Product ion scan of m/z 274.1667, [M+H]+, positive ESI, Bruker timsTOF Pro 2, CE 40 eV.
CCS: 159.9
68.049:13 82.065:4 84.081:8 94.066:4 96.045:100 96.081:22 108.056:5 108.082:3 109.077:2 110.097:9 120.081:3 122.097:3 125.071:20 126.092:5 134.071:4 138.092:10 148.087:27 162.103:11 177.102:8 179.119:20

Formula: C14H19N5O. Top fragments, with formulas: 148.087 C8H10N3+; 96.081 C6H10N+; 96.045 C5H6NO+. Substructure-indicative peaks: 84.081 = tetrahydropyridinium (piperidine type). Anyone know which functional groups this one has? tertiary amine, piperidine. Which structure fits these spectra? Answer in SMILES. Cc1cc(CN2CCC(Nc3cccnn3)CC2)on1. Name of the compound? N-{1-[(3-methyl-1,2-oxazol-5-yl)methyl]piperidin-4-yl}pyridazin-3-amine.
